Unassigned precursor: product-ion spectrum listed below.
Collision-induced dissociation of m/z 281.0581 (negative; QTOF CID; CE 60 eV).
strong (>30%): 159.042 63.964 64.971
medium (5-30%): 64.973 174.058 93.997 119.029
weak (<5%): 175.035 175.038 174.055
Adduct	[M-H]-
Formula	C10H13F3N2O2S
Smiles	Cc1ccc(S(=O)(=O)NCCN)cc1C(F)(F)F
